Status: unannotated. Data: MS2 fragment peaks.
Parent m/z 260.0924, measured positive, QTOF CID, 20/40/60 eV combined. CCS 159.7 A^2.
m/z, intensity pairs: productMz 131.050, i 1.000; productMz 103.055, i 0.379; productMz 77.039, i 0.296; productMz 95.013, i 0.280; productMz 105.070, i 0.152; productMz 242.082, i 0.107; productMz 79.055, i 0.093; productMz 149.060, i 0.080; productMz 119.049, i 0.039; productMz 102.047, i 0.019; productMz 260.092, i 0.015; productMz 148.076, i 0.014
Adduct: [M+H]+
Precursor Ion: C14H14NO4+
Formula: C14H13NO4
Rdbe: 9
Smiles: O=C(O)c1ccc(CCNC(=O)c2ccoc2)cc1
